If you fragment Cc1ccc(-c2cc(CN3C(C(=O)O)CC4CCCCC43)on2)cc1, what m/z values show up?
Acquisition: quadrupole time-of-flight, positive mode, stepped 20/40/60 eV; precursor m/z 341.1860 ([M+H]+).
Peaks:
341.186 100%, 295.181 19%, 267.186 5%, 245.093 3%, 208.098 6%, 182.118 63%, 172.077 15%, 160.113 3%, 154.123 6%, 144.082 8%, 136.113 12%, 118.066 3%, 109.102 7%, 95.086 3%, 91.055 11%, 88.040 5%
